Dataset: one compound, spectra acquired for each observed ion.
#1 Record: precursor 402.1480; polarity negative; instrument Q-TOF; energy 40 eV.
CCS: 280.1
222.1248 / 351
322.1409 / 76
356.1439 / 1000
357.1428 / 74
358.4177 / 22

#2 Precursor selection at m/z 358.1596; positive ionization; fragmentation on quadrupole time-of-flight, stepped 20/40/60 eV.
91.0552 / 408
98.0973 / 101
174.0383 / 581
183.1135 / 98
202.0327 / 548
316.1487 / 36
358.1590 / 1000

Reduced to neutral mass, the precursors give 357.1498 from 402.1480 as [M+HCOO]-; 357.1523 from 358.1596 as [M+H]+.
Q: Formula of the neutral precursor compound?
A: C19H23N3O2S
Q: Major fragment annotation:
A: from the [M+HCOO]- precursor, 356.1439 C19H22N3O2S-
Q: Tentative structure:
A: CC(=O)NCC1CCN(C(=O)c2cnc(Cc3ccccc3)s2)CC1
Q: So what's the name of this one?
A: N-{[1-(2-benzyl-1,3-thiazole-5-carbonyl)piperidin-4-yl]methyl}acetamide
